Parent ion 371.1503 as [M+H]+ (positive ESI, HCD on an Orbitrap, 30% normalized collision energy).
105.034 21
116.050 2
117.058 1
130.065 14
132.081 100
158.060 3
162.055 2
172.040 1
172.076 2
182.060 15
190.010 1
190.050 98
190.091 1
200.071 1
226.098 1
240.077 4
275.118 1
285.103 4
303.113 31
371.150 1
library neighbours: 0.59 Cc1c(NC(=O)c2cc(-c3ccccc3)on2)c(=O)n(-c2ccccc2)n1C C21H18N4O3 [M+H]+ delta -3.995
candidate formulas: C22H18N4O2 (+0.1 ppm), C9H20ClF5N8 (+2.9 ppm), C13H24ClF5N2O2 (-4.4 ppm); 47 CHNOPSFCl formulas within 5 ppm
formula: C22H18N4O2
fragments: 303.113 C19H15N2O2+, 285.103 C19H13N2O+, 158.060 C10H8NO+, 132.081 C9H10N+, 130.065 C9H8N+
groups: amide, benzene ring, pyrazole
smiles: O=C(c1coc(-c2ccccc2)n1)N1CC(n2cccn2)Cc2ccccc21
